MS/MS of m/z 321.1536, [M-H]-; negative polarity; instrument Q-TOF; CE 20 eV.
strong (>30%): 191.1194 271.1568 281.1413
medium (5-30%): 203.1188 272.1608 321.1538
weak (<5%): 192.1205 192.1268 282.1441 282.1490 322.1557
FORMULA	C16H20F2N4O
NAME	N-tert-butyl-4-({[1-(difluoromethyl)-1H-imidazol-2-yl]methyl}amino)benzamide
SMILES	c1cnc(CNc2ccc(C(=O)NC(C)(C)C)cc2)n1C(F)F
